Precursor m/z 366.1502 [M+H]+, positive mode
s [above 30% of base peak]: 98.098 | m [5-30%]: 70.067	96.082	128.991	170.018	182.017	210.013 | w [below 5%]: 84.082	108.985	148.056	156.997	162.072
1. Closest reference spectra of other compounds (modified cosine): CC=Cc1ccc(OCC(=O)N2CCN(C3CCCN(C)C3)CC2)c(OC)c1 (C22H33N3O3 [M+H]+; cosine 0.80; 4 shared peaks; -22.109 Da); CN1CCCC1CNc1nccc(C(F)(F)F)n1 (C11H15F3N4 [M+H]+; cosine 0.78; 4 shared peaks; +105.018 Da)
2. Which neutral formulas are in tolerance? C16H26Cl2FN3O (-2.1 ppm), C17H21ClFN5O (+2.9 ppm), C14H25ClFN5OS (-6.3 ppm); 79 CHNOPSFCl formulas within 10 ppm
3. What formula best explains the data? C17H21ClFN5O
4. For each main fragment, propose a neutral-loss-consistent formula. 128.991 C6H3ClF+, 98.098 C6H12N+, 96.082 C6H10N+, 84.082 C5H10N+, 70.067 C4H8N+
5. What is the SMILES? Cc1c(C(=O)N(C)C2CCCN(C)C2)nnn1-c1ccc(F)c(Cl)c1
6. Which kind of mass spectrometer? Bruker timsTOF Pro 2
7. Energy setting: 60 eV
8. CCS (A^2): 192.4
